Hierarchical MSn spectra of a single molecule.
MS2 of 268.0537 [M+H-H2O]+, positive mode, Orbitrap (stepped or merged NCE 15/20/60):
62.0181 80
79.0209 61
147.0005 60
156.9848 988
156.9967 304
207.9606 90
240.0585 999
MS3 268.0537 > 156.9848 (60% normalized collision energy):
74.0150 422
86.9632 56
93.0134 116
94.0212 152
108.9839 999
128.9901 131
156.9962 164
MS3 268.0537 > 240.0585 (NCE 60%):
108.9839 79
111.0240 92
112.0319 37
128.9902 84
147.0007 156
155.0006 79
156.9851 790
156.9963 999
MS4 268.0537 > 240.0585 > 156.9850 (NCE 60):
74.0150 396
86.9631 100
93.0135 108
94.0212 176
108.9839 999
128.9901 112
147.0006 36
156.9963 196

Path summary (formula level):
C13H12ClFNO2+ -(C6H9NO)-> C7H3ClFO+
C13H12ClFNO2+ -(CO)-> C12H12ClFNO+ -(C5H9N)-> C7H3ClFO+
Chemical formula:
C13H13ClFNO3
Structure, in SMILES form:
O=C(NC1(C(=O)O)CCCC1)c1cccc(F)c1Cl
